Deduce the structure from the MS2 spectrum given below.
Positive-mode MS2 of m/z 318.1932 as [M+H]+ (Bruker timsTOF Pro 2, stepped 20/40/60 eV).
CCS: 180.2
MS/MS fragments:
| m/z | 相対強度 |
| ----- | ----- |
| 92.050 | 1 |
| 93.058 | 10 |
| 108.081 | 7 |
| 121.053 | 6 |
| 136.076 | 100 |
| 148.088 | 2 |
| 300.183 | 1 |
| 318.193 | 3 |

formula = C16H23N5O2
smiles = CCc1c(C(=O)NCC2CC(c3nnc[nH]3)CC2O)ccn1C
